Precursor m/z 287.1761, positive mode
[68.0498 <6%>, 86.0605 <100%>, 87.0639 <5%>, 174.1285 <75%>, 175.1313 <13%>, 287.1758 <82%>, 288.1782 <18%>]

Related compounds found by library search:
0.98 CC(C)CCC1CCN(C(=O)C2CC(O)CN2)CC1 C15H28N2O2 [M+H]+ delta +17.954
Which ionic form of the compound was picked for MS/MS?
[M+H]+
Deduce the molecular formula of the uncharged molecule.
C17H22N2O2
Molecular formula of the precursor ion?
C17H23N2O2+
Structure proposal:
O=C(C1CC(O)CN1)N1CC2(CCCC2)c2ccccc21
Which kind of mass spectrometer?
Bruker timsTOF Pro 2
Collision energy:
20 eV
Collision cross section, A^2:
171.8
